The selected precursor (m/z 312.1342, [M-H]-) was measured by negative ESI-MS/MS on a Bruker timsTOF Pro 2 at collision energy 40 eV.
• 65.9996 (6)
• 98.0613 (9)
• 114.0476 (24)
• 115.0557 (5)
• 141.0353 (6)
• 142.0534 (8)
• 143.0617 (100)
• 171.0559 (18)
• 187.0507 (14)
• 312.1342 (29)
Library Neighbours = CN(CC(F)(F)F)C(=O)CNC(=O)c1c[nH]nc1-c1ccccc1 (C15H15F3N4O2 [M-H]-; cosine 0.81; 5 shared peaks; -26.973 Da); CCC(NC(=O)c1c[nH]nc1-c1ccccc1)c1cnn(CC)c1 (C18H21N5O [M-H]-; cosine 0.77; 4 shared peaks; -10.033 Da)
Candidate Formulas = C12H19F4N3O2 (+0.4 ppm), C10H24FN5OS2 (+2.7 ppm), C17H19N3O3 (-3.7 ppm), C12H22F3N3OS (-6.7 ppm), C16H24ClNO3 (-9.6 ppm); 35 CHNOPSFCl formulas within 10 ppm
Formula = C17H19N3O3
Fragments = 187.0507 C10H7N2O2-, 171.0559 C10H7N2O-, 143.0617 C9H7N2-
Smiles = O=C(OCCN1CCCCC1=O)c1c[nH]nc1-c1ccccc1
